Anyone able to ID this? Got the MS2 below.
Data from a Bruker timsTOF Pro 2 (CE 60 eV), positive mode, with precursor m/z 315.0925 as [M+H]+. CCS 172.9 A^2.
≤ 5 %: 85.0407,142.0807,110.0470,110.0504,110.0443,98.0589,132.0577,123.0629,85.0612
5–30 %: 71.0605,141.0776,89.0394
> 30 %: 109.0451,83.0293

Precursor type [M+H]+; M(neutral) = 315.0925 - 1.0073 = 314.0852 Da.
Accurate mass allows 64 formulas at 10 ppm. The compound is C12H15FN4O3S (+1.1 ppm, 7 rings plus double bonds).
Fragment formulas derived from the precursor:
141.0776 C5H9N4O+, loss of C7H7FO2S
109.0451 C7H6F+, loss of C5H10N4O3S; fluorobenzyl
85.0407 C3H5N2O+, loss of C9H11FN2O2S
All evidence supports C12H15FN4O3S with the connectivity Cc1ccc(S(=O)(=O)NCc2nc(N(C)C)no2)cc1F.
